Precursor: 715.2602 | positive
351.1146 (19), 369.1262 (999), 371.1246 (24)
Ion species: [2M+Na]+. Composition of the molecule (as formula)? C18H22N2O3S. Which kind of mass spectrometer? Bruker timsTOF Pro 2. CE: stepped 20/40/60 eV. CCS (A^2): 269.1.
